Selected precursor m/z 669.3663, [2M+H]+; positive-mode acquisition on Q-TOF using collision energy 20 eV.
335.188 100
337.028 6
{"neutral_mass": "334.1794", "formula": "C20H22N4O", "rdbe": "12"}
